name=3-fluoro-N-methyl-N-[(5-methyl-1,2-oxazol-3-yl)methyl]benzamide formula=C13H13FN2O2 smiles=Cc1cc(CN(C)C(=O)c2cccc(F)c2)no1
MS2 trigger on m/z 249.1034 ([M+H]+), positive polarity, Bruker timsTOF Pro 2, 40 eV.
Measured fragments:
MAJOR, above 30% of base peak	95.0296, 123.0246
MODERATE, 5-30%	75.0237
MINOR, below 5%	74.0157
Ion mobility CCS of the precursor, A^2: 152.7
